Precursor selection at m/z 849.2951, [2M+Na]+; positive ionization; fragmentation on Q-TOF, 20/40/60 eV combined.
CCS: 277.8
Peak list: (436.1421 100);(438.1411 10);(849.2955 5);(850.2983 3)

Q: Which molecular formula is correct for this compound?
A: C20H23N5O3S
